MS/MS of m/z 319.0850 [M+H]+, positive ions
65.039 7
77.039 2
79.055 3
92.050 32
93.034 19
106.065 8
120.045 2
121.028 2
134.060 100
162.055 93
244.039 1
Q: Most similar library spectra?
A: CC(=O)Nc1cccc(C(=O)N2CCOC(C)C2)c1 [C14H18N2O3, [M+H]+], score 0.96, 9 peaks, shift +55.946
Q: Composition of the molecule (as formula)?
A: C16H15ClN2O3
Q: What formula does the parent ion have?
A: C16H16ClN2O3+
Q: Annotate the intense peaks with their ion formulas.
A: 162.055 C9H8NO2+; 134.060 C8H8NO+; 92.050 C6H6N+
Q: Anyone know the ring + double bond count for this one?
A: 10
Q: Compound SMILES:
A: COc1ccc(Cl)cc1NC(=O)c1cccc(NC(C)=O)c1
Q: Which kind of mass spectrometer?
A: Bruker timsTOF Pro 2
Q: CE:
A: 40 eV
Q: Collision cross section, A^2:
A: 174.4
